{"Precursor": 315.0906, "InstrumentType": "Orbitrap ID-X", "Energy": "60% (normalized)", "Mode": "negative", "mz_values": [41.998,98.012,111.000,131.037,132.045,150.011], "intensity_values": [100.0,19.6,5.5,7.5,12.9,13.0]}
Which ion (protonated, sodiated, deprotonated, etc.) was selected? [M-H]-. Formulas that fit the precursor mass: C17H17ClN2O2 (+0.1 ppm), C10H16F4N4OS (-0.7 ppm), C14H21Cl2F3 (+2.0 ppm), C15H13FN4O3 (+2.2 ppm); 28 CHNOPSFCl formulas within 5 ppm. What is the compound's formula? C17H17ClN2O2. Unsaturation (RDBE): 10. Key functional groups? amide; benzene ring; aryl chloride. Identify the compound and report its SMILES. CC(NC(=O)CNC(=O)c1cccc(Cl)c1)c1ccccc1.
